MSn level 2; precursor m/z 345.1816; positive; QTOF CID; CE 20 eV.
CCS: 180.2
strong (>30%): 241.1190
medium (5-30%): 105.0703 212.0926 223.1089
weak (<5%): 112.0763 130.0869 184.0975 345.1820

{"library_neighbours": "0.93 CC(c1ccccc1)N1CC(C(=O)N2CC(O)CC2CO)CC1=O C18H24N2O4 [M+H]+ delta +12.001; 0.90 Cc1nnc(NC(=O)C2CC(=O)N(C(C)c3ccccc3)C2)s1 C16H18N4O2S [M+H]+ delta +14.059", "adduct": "[M+H]+", "formula": "C19H24N2O4", "smiles": "CC(c1ccccc1)N1CC(C(=O)N2CCCC(C(=O)O)C2)CC1=O"}
